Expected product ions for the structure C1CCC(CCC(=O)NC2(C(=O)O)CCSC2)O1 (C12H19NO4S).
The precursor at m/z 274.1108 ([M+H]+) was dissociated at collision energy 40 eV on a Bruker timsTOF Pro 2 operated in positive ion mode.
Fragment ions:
77.040 5
79.055 17
81.035 11
81.071 59
85.029 100
85.066 5
87.027 5
97.065 3
99.081 4
102.038 3
109.066 16
127.076 91
131.016 8
Collision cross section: 161.4
